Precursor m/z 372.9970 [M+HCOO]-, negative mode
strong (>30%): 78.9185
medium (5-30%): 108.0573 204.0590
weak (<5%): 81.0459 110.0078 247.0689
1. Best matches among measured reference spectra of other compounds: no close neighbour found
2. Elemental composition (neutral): C11H13BrN4OS
3. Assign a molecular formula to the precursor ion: C12H14BrN4O3S-
4. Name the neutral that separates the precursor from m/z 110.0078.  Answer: C7H10BrN3O3
5. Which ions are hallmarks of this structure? 78.9185 = bromide
6. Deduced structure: Cn1nccc1CNC(=O)NCc1ccc(Br)s1
7. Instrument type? Bruker timsTOF Pro 2
8. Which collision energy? 40 eV
9. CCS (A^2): 178.7
